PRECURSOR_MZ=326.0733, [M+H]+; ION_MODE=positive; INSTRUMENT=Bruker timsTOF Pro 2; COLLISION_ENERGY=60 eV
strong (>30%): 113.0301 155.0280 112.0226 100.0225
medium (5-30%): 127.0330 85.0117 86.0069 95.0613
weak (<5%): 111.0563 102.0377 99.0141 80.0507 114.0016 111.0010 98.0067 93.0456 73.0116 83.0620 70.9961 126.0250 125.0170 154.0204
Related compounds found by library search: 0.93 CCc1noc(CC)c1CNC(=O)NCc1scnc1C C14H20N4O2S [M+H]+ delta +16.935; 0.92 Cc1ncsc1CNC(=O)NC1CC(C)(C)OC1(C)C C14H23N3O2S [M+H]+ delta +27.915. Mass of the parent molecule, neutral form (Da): 325.0652. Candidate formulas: C14H16ClN3O2S (+2.6 ppm), C12H7N9O3 (-3.6 ppm), C13H18Cl2FNO3 (+3.8 ppm), C10H14F3N5S2 (+5.4 ppm), C11H17ClF5NS (-9.3 ppm); 82 CHNOPSFCl formulas within 10 ppm. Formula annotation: C14H16ClN3O2S. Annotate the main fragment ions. 155.0280 C6H7N2OS+; 113.0301 C5H7NS+; 112.0226 C5H6NS+. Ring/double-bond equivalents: 8. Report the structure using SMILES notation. Cc1ncsc1CNC(=O)NCCOc1ccc(Cl)cc1.
